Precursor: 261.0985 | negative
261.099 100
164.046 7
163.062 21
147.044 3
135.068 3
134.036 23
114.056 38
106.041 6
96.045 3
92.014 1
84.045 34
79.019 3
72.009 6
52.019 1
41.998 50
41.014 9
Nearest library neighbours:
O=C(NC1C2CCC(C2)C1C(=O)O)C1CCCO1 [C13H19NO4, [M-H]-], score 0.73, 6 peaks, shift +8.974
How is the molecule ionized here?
[M-H]-
So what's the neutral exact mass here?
262.1066
Neutral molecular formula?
C12H14N4O3
Can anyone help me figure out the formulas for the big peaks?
163.062 C7H7N4O-; 134.036 C6H4N3O-; 114.056 C5H8NO2-; 84.045 C4H6NO-; 41.998 CNO-
Deduced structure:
O=C(NCc1nc(-c2ccco2)n[nH]1)C1CCCO1
Instrument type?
Orbitrap ID-X, MSn scans merged into one pseudo-MS2
CE:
merged NCE 20/40/45/60
